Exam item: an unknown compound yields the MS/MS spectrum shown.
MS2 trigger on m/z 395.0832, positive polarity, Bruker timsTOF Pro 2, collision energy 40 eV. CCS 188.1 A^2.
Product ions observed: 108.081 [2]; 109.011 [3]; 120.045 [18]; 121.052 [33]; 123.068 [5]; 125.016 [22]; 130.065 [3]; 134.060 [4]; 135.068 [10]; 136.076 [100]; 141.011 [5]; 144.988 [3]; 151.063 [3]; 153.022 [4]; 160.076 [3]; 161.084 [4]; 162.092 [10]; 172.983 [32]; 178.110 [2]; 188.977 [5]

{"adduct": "[M+H]+", "neutral_mass": "394.0754", "precursor_ion": "C18H20ClN2O4S+", "fragments": "172.983 C7H6ClOS+; 136.076 C8H10NO+; 125.016 C7H6Cl+", "diagnostic_ions": "125.016 = chlorobenzyl", "formula": "C18H19ClN2O4S", "rdbe": "10", "groups": "lactam; methoxy; sulfonamide; benzene ring; aryl chloride", "smiles": "COc1ccccc1N1CCC(NS(=O)(=O)c2ccc(C)cc2Cl)C1=O"}
